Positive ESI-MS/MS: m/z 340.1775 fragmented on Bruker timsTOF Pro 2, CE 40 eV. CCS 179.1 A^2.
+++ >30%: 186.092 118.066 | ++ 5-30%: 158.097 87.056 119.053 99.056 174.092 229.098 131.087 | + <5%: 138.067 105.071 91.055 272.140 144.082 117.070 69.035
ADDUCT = [M+H]+
FORMULA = C18H21N5O2
SMILES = Cc1ccc(-c2nc(CCNC(=O)NCCn3ccnc3)co2)cc1
